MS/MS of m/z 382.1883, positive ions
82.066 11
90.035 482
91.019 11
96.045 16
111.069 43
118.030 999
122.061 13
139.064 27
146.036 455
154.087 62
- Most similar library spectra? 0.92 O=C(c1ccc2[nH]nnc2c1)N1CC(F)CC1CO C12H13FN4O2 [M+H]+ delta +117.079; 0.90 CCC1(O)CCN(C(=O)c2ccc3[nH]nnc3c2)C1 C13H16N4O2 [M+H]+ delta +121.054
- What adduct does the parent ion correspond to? [M+H]+
- Neutral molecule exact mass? 381.1801
- Which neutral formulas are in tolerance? C14H29Cl2N7O (-0.1 ppm), C20H23N5O3 (+2.5 ppm), C15H29FN3O5P (-4.9 ppm); 58 CHNOPSFCl formulas within 10 ppm
- Determine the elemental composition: C20H23N5O3
- Fragment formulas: 154.087 C8H12NO2+, 146.036 C7H4N3O+, 118.030 C7H4NO+, 90.035 C6H4N+
- Sum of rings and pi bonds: 12
- Functional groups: amide; methoxy; aniline nitrogen; benzene ring; piperidine
- What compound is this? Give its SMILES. COc1cc(NC2CCN(C(=O)c3ccc4[nH]nnc4c3)CC2)cc(OC)c1
- Instrument: Bruker timsTOF Pro 2
- CE: 60 eV
- CCS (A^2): 194.2
